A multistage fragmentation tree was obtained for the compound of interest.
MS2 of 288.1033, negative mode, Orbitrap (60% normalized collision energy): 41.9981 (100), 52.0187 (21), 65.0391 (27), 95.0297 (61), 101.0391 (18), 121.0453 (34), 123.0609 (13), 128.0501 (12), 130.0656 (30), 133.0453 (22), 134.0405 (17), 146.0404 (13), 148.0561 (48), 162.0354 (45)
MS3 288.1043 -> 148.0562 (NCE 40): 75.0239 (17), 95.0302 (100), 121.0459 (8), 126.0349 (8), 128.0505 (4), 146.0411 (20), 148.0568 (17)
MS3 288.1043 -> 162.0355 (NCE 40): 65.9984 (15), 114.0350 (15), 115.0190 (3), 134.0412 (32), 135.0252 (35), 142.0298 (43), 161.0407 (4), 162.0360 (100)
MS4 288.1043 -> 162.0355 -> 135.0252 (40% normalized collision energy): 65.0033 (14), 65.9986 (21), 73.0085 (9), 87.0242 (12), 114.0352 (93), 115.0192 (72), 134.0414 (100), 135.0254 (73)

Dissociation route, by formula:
C16H15FNO3- -(C7H8O3)-> C9H7FN-
adduct: [M-H]-
formula: C16H16FNO3
smiles: O=C(O)c1ccc(F)c2c1CN(C(=O)C1CC=CC1)CC2
